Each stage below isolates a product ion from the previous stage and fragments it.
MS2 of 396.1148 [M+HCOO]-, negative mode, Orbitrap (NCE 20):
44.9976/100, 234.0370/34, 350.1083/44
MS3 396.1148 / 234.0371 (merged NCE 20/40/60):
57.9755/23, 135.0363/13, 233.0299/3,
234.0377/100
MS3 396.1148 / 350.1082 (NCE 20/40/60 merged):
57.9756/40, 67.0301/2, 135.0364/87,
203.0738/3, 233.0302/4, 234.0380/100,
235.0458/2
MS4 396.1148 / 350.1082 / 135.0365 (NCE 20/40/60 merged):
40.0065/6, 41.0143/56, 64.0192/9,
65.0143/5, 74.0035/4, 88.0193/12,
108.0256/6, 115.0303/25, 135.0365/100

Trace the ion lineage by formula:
C16H19FN5O4S-, minus CH2O2 gives C15H17FN5O2S-
formula	C15H18FN5O2S
smiles	COCCNC(=O)CSc1nnc2n1CCN2c1ccc(F)cc1
